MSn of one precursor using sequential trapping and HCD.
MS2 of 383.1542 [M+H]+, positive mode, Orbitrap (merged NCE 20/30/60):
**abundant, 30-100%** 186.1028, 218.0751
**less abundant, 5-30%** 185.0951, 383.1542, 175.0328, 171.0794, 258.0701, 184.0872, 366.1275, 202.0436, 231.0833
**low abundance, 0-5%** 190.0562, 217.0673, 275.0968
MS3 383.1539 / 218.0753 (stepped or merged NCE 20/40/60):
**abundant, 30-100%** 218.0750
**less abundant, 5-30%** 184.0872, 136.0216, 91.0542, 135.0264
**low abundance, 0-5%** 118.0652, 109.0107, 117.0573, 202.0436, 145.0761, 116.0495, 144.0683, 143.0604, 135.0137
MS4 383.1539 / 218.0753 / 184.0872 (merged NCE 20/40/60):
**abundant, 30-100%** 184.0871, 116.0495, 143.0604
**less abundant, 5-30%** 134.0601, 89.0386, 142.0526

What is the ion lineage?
C20H23N4O2S+, minus C9H11NO2 gives C11H12N3S+, minus H2S gives C11H10N3+
Elemental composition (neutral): C20H22N4O2S. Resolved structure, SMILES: CCc1ccccc1-n1c(COc2ccccc2C)nnc1SCC(N)=O. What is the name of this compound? A2ti-1.
